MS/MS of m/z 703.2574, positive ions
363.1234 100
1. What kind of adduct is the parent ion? [2M+Na]+
2. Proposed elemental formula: C18H17FN4O2
3. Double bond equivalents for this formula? 12
4. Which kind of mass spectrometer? Bruker timsTOF Pro 2
5. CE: 20 eV
6. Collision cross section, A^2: 246.9
